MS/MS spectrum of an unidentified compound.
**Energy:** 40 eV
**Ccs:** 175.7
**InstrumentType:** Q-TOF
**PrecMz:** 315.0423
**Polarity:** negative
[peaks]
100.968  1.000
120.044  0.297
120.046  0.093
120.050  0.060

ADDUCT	[M-H]-
FORMULA	C13H11F3N2O2S
GROUPS	amide, thioether, benzene ring, pyridine, trifluoromethyl
SMILES	c1(=O)[nH]c(C(=O)NCCSC(F)(F)F)cc2ccccc12
NAME	1-oxo-N-{2-[(trifluoromethyl)sulfanyl]ethyl}-1,2-dihydroisoquinoline-3-carboxamide
